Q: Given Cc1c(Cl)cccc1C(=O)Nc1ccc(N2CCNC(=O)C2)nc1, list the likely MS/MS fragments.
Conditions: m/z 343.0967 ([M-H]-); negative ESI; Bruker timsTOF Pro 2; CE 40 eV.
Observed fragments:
LARGE, above 30% of base peak: [134.037,148.052 [C7H6N3O-],217.073 [C10H9N4O2-],343.098 [C17H16ClN4O2-]]
MEDIUM, 5-30%: [175.064,217.085,284.060 [C15H11ClN3O-],299.047 [C15H10ClN3O2-]]
Ion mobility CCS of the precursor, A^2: 189.1
